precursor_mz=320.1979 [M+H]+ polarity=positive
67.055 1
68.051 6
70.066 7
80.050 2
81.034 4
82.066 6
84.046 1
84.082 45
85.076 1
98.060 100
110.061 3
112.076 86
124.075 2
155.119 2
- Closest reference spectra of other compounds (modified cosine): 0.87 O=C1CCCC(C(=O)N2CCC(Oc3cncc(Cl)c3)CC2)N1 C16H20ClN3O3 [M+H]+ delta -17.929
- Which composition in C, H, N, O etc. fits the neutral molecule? C17H25N3O3
- Anyone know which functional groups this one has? amide, lactam, methoxy, tertiary amine, benzene ring
- Give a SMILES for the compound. COc1cccc(NC(=O)CCN(C)C2CCC(=O)N(C)C2)c1
- Instrument: Bruker timsTOF Pro 2
- Collision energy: 60 eV
- Collision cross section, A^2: 182.6
